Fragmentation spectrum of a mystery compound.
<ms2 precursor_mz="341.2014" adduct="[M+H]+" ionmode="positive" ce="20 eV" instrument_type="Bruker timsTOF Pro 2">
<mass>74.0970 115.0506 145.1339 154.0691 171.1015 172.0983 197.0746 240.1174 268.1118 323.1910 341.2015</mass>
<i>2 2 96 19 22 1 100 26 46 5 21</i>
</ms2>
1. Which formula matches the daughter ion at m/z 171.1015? C7H13N3O2+
2. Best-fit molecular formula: C16H28N4O2S
3. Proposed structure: CC(NC(=O)NCc1csc(C(C)(C)C)n1)C(=O)NC(C)CC
4. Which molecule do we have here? N-(butan-2-yl)-2-({[(2-tert-butyl-1,3-thiazol-4-yl)methyl]carbamoyl}amino)propanamide
